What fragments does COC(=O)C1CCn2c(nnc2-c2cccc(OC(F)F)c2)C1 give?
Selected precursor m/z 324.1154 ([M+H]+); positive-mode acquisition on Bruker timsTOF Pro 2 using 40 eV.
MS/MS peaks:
264.095 100
324.117 98
196.088 54
257.117 44
197.095 29
244.090 15
256.109 13
170.042 12
195.080 8
274.120 5
292.090 5
224.082 5
304.110 5
214.098 4
224.064 4
262.080 4
194.072 4
